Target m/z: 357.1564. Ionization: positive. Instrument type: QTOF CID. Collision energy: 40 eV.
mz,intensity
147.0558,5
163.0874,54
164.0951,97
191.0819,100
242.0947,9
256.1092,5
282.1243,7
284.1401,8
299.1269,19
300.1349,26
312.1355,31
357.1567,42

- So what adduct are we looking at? [M+H]+
- Calculate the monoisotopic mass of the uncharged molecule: 356.1485
- Key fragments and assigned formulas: 191.0819 C10H11N2O2+; 164.0951 C9H12N2O+; 163.0874 C9H11N2O+
- What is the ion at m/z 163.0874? C9H11N2O+
- Formula: C18H20N4O4
- IHD? 11
- Anyone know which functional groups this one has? amide, aniline nitrogen, benzene ring, pyridine, morpholine
- Which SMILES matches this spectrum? NC(=O)COc1ccc(NC(=O)c2cncc(N3CCOCC3)c2)cc1
